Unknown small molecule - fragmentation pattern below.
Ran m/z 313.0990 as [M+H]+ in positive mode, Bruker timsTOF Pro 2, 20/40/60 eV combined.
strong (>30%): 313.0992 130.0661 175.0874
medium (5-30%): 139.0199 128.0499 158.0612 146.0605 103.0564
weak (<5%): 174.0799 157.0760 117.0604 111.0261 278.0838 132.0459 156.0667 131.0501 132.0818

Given [M+H]+, one obtains M = 313.0990 - 1.0073 = 312.0917 Da.
Elemental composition C17H13FN2O3 (+2.3 ppm, RDBE 12), picked from 57 formulas within 10 ppm.
With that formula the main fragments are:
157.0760 C10H9N2+, loss of C7H5FO3
146.0605 C9H8NO+, loss of C8H6FNO2
139.0199 C7H4FO2+, loss of C10H10N2O
128.0499 C9H6N+, loss of C8H8FNO3
Fragment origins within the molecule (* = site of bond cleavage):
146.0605 *c1cc(=O)[nH]c2ccccc12
139.0199 *C(=O)c1c(O)cccc1F
Spectrum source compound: O=C(NCc1cc(=O)[nH]c2ccccc12)c1c(O)cccc1F, C17H13FN2O3.
